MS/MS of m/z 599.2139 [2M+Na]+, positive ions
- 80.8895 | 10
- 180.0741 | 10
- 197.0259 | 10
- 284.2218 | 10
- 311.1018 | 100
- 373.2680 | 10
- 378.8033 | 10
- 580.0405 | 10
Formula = C15H16N2O4
Instrument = Bruker timsTOF Pro 2
Collision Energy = 60 eV
